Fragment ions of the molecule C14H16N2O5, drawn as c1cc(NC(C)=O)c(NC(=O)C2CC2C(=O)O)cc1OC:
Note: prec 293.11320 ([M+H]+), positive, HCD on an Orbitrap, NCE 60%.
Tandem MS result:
S (>30%): 57.03344,85.02827,113.02316,122.05989,139.08647,148.06299,172.06297,187.08650
M (5-30%): 43.01787,67.01772,95.04904,120.06804,138.07860,144.06810,161.07085,163.08650
